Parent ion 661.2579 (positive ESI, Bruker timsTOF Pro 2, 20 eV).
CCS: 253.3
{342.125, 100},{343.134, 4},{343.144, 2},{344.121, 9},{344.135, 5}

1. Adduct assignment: [2M+Na]+
2. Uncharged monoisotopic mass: 319.1354
3. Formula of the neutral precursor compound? C16H21N3O2S
